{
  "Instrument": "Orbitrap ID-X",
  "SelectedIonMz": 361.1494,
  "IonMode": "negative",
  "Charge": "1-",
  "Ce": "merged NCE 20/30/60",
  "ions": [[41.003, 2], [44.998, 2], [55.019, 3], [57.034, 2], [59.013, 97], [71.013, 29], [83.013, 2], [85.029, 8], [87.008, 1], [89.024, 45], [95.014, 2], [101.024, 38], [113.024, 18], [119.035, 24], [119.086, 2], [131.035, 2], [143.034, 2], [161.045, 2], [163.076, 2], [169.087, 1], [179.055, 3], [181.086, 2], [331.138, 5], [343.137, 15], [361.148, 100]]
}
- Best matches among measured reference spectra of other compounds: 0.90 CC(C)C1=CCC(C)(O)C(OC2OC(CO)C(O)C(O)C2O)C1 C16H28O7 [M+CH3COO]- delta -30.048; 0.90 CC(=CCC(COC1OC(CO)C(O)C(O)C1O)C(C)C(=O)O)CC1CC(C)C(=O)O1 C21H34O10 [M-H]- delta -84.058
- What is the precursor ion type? [M-H]-
- Determine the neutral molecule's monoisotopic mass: 362.1577
- Identify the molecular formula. C16H26O9
- Annotate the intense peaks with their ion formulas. 101.024 C4H5O3-, 89.024 C3H5O3-, 59.013 C2H3O2-
- Assign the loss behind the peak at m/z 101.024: C12H20O6
- Structural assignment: CC1=C(COC2OC(CO)C(O)C(O)C2O)C(C(CO)C(=O)O)CC1
